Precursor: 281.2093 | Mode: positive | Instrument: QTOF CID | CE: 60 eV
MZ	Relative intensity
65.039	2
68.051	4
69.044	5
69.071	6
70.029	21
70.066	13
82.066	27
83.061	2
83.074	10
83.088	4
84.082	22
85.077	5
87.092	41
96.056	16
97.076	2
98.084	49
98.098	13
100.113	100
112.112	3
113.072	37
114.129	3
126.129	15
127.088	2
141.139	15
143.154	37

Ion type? [M+H]+
Neutral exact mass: 280.2012
Which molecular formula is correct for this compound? C13H24N6O
The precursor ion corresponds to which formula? C13H25N6O+
Interpreted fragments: 143.154 C8H19N2+, 113.072 C5H9N2O+, 100.113 C6H14N+, 98.084 C5H10N2+, 87.092 C4H11N2+
Give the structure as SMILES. n1(C)cnc(CNC(=O)N2CCN(C)CC2C(C)C)n1
